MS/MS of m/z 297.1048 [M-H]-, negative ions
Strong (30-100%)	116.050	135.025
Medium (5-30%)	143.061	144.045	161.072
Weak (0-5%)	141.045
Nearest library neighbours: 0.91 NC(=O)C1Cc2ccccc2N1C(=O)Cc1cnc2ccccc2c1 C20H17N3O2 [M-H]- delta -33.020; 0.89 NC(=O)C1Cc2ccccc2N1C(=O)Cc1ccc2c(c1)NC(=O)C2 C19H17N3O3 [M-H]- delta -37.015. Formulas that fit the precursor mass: C17H15FN2O2 (+1.1 ppm), C7H13F3N8O2 (+2.4 ppm), C15H20FO3P (-4.5 ppm), C10H12F2N8O (+6.2 ppm), C9H20ClFN6S (-7.4 ppm); 37 CHNOPSFCl formulas within 10 ppm. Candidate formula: C17H15FN2O2. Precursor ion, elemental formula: C17H14FN2O2-. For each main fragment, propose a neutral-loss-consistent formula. 161.072 C9H9N2O-; 144.045 C9H6NO-; 143.061 C9H7N2-; 135.025 C8H4FO-; 116.050 C8H6N-. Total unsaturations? 11. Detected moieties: amide, benzene ring, aryl fluoride. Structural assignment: NC(=O)C1Cc2ccccc2N1C(=O)Cc1ccc(F)cc1. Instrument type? Bruker timsTOF Pro 2. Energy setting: 40 eV. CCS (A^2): 168.8.
